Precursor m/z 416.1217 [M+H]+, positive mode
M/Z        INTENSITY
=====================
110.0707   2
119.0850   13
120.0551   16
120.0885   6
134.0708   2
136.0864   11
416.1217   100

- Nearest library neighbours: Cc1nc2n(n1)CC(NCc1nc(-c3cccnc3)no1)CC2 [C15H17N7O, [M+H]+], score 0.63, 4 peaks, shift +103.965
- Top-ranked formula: C21H16F3N3O3
- Molecule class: Organoheterocyclic compounds / Benzoxazepines
- Groups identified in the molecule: lactam; benzene ring; pyrimidine; trifluoromethyl
- Annotated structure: O=C1c2cc(-c3ccc(OC(F)(F)F)cc3)ccc2OCCN1Cc1ncccn1
- Name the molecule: Eleclazine
- Instrument: Orbitrap ID-X
- Collision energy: 20% (normalized)
